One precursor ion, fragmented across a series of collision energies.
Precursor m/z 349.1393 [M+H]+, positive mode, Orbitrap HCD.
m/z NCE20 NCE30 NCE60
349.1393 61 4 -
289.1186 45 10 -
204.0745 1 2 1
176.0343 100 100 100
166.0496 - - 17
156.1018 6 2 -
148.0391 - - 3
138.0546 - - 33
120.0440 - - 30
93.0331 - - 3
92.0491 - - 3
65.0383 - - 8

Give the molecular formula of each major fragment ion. 289.1186 C15H17N2O4+; 176.0343 C9H6NO3+; 166.0496 C8H8NO3+; 138.0546 C7H8NO2+; 120.0440 C7H6NO+. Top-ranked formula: C17H20N2O6. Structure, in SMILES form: COC(=O)C(O)C1CCN(C(=O)c2cccc3c2oc(=O)n3C)CC1.
